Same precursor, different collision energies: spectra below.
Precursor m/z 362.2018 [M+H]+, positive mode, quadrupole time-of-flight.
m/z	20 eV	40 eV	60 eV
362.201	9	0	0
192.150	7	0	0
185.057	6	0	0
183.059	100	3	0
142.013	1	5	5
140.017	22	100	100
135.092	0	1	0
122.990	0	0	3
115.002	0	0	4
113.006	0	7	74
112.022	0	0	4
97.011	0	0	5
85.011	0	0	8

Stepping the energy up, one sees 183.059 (C8H11N2OS+) lose its lead to 140.017 (C6H6NOS+).
Peak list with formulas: 183.059 C8H11N2OS+; 140.017 C6H6NOS+; 113.006 C5H5OS+. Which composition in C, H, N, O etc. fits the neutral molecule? C18H27N5OS. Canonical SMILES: CN(Cc1cc(C(N)=O)cs1)CC1CCCN(C)C1c1cnn(C)c1.
